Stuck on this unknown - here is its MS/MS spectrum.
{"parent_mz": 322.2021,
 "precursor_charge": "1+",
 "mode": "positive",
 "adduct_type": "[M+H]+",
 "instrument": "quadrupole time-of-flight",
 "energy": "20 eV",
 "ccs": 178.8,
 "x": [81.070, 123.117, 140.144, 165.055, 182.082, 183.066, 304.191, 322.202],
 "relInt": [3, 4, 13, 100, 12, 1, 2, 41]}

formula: C18H27NO4
name: N-(1-cyclohexyl-3-hydroxypropyl)-2,5-dimethoxybenzamide
smiles: COc1ccc(OC)c(C(=O)NC(CCO)C2CCCCC2)c1
